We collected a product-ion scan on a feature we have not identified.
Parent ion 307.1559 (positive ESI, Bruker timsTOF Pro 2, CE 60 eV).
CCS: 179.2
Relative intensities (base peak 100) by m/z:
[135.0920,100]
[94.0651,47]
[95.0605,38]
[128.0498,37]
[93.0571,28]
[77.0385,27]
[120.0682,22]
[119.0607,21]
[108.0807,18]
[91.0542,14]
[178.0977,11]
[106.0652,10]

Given [M+H]+, one obtains M = 307.1559 - 1.0073 = 306.1486 Da.
Of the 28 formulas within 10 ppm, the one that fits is C18H18N4O (+1.8 ppm, RDBE 12).
Fragment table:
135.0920 C8H11N2+, loss of C10H8N2O
128.0498 C9H6N+, loss of C9H13N3O
95.0605 C5H7N2+, loss of C13H12N2O
94.0651 C6H8N+, loss of C12H11N3O
93.0571 C6H7N+, loss of C12H12N3O
Suggested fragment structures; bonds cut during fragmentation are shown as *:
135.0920 *C1CCCc2c1cnn2C
128.0498 *c1ccc2ccccc2n1
95.0605 *Cc1c(*)cnn1C
Solution: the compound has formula C18H18N4O and SMILES Cn1ncc2c1CCCC2NC(=O)c1ccc2ccccc2n1.
